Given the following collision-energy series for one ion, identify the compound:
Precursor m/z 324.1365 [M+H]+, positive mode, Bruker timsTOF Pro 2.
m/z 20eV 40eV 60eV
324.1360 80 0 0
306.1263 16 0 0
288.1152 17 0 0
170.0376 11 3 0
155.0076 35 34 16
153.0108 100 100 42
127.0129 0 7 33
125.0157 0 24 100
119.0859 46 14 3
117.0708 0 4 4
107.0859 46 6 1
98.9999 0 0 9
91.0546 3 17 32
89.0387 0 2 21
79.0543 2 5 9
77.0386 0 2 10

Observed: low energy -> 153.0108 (C8H6ClO+) base peak; high energy -> 125.0157 (C7H6Cl+) base peak.
1. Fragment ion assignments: 306.1263 C17H21ClNO2+; 288.1152 C17H19ClNO+; 170.0376 C8H9ClNO+; 153.0108 C8H6ClO+; 125.0157 C7H6Cl+; 119.0859 C9H11+; 107.0859 C8H11+; 91.0546 C7H7+
2. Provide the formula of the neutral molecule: C17H22ClNO3
3. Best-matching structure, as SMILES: C(O)C12CCC(CNC(=O)c3ccc(Cl)cc3C)(CC1)CO2
